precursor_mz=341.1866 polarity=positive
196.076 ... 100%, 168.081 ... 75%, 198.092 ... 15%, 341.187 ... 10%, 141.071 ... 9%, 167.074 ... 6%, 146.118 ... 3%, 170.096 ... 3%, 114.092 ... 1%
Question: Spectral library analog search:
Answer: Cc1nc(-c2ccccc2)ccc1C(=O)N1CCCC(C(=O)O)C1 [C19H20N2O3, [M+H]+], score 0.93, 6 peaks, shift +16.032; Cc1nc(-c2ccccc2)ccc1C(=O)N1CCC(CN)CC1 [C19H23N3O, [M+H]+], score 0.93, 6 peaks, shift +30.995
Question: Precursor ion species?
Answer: [M+H]+
Question: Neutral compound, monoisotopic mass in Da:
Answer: 340.1787
Question: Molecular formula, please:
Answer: C20H24N2O3
Question: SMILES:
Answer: c1(-c2ccccc2)ccc(C(=O)N2CC(OC)CC2COC)c(C)n1
Question: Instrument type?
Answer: Bruker timsTOF Pro 2
Question: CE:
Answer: 40 eV
Question: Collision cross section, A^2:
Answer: 185.3
